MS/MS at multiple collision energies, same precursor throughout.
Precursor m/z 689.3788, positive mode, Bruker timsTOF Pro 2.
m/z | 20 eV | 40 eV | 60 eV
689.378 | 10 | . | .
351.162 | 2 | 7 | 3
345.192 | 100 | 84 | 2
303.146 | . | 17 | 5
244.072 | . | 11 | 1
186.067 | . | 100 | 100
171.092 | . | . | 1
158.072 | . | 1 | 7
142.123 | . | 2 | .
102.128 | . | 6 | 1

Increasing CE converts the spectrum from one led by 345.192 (C18H25N4O3+) to one led by 186.067 (C10H8N3O+).
Q: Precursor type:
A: [2M+H]+
Q: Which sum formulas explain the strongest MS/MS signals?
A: 345.192 C18H25N4O3+, 303.146 C15H19N4O3+, 244.072 C12H10N3O3+, 186.067 C10H8N3O+
Q: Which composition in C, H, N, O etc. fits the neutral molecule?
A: C18H24N4O3
Q: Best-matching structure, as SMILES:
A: Cc1nc(-c2cccc(C(=O)OCC(=O)N(C(C)C)C(C)C)c2)n[nH]1
